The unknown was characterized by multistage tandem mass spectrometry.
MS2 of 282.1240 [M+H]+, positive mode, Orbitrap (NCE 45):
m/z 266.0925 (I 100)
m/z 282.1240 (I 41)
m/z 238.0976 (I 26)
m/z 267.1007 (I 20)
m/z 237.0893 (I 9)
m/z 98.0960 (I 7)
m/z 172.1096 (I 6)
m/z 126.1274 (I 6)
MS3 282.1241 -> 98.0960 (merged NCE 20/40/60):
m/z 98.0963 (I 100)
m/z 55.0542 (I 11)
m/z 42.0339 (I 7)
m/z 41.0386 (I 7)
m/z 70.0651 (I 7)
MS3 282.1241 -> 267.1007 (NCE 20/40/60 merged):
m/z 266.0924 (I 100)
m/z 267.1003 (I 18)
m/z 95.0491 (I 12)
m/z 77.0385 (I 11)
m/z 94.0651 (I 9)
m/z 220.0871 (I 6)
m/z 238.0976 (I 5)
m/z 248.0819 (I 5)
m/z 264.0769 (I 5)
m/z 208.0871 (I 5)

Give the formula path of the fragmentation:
C16H16N3O2+ -(CH3)-> C15H13N3O2+
Which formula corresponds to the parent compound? C16H15N3O2. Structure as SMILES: COc1cc2ncnc(Nc3ccccc3)c2cc1OC.
